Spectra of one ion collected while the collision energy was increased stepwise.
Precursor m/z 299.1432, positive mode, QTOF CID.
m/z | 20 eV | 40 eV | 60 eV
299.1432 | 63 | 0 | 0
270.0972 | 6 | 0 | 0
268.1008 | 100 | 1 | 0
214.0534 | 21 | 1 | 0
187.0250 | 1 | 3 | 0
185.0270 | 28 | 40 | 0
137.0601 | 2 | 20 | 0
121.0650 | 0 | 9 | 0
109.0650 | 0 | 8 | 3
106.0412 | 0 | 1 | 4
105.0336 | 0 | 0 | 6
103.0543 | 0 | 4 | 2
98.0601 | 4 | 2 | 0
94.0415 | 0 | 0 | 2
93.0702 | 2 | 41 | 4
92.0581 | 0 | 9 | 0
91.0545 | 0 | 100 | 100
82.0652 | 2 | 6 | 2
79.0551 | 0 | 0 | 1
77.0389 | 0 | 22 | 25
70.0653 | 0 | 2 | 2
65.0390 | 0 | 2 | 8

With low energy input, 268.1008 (C13H18NO3S+) is the prominent product ion; with high energy input, 91.0545 (C7H7+) is.
Question: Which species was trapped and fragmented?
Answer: [M+H]+
Question: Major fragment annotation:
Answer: 268.1008 C13H18NO3S+; 214.0534 C9H12NO3S+; 185.0270 C8H9O3S+; 93.0702 C7H9+; 91.0545 C7H7+; 77.0389 C6H5+
Question: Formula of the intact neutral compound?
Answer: C14H22N2O3S
Question: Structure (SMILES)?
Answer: CNC1CCCN(S(=O)(=O)c2cc(C)ccc2OC)C1
